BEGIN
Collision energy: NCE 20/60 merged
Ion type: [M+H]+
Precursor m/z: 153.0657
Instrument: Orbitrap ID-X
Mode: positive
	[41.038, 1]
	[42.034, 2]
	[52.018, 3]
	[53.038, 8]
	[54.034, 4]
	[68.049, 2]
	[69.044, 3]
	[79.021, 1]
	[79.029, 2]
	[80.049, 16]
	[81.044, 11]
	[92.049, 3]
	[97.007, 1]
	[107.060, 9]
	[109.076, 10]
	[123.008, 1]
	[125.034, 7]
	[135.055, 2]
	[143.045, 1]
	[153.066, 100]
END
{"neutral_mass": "152.0586", "precursor_ion": "C7H9N2O2+", "fragments": "125.034 C5H5N2O2+; 109.076 C6H9N2+; 107.060 C6H7N2+; 81.044 C4H5N2+", "neutral_losses": "C2H4 (ethylene) to 125.034; CO2 (carbon dioxide) to 109.076; CH2O2 (formic acid (or H2O + CO)) to 107.060", "formula": "C7H8N2O2", "rdbe": "5", "groups": "carboxylic acid, imidazole", "smiles": "O=C(O)c1cnc2n1CCC2"}
